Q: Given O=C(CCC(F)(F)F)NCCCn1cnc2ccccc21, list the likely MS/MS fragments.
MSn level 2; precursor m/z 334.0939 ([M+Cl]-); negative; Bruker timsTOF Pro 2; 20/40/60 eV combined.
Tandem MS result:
[79.006:9] [117.046:93] [141.046:12] [145.049:3] [211.085:7] [238.101:9] [258.104:76] [278.111:52] [298.118:28] [334.093:100]
